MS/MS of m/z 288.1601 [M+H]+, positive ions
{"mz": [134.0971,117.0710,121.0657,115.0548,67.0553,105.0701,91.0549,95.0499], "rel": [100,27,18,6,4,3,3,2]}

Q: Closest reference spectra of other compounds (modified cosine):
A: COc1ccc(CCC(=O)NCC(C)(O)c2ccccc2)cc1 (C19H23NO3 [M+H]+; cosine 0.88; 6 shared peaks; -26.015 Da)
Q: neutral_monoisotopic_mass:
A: 287.1521
Q: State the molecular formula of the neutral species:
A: C17H21NO3
Q: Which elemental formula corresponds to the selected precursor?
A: C17H22NO3+
Q: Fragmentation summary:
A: 134.0971 C9H12N+; 121.0657 C8H9O+; 117.0710 C9H9+
Q: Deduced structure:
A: COC(=O)C(C)(CNC(=O)C1CC=CC1)c1ccccc1
Q: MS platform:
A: Bruker timsTOF Pro 2
Q: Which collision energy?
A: 40 eV
Q: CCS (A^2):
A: 163.5
